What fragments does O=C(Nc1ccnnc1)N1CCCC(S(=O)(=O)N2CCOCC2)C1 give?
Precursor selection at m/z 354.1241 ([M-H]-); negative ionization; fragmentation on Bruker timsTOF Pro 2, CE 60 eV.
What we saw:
s (above 30% of base peak) at m/z 94.0420.
m (5-30%) at m/z 150.0237; 63.9633; 64.9712.
CCS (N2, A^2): 180.1
